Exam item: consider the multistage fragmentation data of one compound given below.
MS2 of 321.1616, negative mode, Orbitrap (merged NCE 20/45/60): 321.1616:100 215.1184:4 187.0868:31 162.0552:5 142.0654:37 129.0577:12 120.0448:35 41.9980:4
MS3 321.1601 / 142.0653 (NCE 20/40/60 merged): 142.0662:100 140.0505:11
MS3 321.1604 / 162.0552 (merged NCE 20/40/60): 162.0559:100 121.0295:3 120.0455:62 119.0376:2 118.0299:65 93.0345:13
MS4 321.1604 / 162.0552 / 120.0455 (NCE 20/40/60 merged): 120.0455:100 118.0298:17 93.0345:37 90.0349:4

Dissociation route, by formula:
C20H21N2O2-, minus C10H13NO2 gives C10H8N-
C20H21N2O2-, minus C11H13N gives C9H8NO2-, minus C2H2O gives C7H6NO-
Adduct: [M-H]-
Formula: C20H22N2O2
Smiles: c1(OCC)ccc(CNC(=O)CCc2cccc3[nH]ccc23)cc1
Name: N-[(4-ETHOXYPHENYL)METHYL]-3-(1H-INDOL-4-YL)PROPANAMIDE
